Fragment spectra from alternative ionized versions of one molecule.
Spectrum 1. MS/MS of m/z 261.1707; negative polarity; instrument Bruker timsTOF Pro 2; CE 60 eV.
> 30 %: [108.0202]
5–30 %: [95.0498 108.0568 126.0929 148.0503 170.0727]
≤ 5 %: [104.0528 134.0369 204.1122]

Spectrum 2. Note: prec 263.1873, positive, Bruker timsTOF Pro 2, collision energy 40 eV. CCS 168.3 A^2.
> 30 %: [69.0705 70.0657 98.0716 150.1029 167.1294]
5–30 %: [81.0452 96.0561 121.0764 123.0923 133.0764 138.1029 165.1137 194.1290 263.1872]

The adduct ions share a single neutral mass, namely 262.1780 from 261.1707 as [M-H]-; 262.1800 from 263.1873 as [M+H]+.
- Identify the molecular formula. C14H22N4O
- Determine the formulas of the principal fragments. from the [M+H]+ precursor, 167.1294 C8H15N4+, 150.1029 C8H12N3+, 121.0764 C7H9N2+, 70.0657 C4H8N+, 69.0705 C5H9+
- Proposed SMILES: O=C(Nc1c[nH]nc1C1CCCNC1)C1CCCC1
